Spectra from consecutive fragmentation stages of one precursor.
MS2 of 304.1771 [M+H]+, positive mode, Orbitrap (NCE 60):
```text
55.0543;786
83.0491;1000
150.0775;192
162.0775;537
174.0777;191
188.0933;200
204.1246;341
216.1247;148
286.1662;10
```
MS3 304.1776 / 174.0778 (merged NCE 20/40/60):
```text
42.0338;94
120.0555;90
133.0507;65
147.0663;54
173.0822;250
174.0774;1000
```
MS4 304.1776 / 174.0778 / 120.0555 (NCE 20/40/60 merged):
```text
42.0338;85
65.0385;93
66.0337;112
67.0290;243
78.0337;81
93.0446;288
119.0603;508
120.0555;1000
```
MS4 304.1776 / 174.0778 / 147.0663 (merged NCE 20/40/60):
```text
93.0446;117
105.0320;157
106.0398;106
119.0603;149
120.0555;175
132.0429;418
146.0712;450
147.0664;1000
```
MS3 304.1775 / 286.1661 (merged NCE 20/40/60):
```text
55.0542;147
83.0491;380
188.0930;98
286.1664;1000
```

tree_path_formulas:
C15H22N5O2+, minus C7H14O2 gives C8H8N5+, minus C2H2N2 gives C6H6N3+
C15H22N5O2+, minus C7H14O2 gives C8H8N5+, minus CHN gives C7H7N4+
C15H22N5O2+, minus H2O gives C15H20N5O+
formula: C15H21N5O2
smiles: CC1(C)CN(c2ncnc3c2cnn3C)CC2(CCOC2)O1
